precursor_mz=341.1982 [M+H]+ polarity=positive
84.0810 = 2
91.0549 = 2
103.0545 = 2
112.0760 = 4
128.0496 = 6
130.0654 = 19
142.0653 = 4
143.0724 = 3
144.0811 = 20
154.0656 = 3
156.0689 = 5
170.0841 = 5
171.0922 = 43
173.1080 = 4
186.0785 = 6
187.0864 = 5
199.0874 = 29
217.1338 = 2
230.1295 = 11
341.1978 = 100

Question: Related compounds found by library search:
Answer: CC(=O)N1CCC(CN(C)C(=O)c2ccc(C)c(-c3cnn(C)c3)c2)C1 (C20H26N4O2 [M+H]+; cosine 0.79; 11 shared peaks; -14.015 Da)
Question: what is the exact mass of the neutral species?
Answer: 340.1899
Question: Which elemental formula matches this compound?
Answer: C19H24N4O2
Question: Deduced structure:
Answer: CN1CC(N(C)C(=O)c2cc(N(C)C)nc3ccccc23)CCC1=O
Question: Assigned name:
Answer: 2-(dimethylamino)-N-methyl-N-(1-methyl-6-oxopiperidin-3-yl)quinoline-4-carboxamide
Question: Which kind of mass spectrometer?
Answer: Bruker timsTOF Pro 2
Question: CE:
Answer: 20/40/60 eV combined
Question: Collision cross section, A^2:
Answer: 180.8
